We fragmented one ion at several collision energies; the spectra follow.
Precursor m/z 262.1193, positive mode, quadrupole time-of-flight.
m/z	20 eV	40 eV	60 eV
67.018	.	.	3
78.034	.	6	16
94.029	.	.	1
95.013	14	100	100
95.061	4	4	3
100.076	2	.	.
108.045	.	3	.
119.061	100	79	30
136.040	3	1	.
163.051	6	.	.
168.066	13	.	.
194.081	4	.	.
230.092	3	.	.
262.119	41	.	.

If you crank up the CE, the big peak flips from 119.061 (C7H7N2+) to 95.013 (C5H3O2+).
- How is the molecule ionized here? [M+H]+
- Peak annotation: 168.066 C8H10NO3+; 119.061 C7H7N2+; 95.013 C5H3O2+; 78.034 C5H4N+
- Which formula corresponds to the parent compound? C13H15N3O3
- Name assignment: 2-[(4R)-1-(furan-3-carbonyl)-4-methoxypyrrolidin-2-yl]-1H-imidazole
- Tentative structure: COC1CC(c2ncc[nH]2)N(C(=O)c2ccoc2)C1
